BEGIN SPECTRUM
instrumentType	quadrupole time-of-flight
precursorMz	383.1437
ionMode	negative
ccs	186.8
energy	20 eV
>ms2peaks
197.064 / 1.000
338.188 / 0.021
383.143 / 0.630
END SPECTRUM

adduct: [M-H]-
neutral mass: 384.1508
formula: C21H24N2O3S
rdbe: 11
groups: aniline nitrogen, sulfonamide, benzene ring, pyridine
smiles: CCc1cc(=O)c2cc(NS(=O)(=O)c3ccc(CC(C)C)cc3)ccc2[nH]1
name: N-(2-ethyl-4-oxo-1,4-dihydroquinolin-6-yl)-4-(2-methylpropyl)benzene-1-sulfonamide
